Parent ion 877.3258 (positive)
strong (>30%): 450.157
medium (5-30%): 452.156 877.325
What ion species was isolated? [2M+Na]+. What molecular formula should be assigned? C21H25N5O3S. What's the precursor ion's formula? C42H50N10NaO6S2+. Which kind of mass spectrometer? Bruker timsTOF Pro 2. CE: 20 eV. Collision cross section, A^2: 279.8.
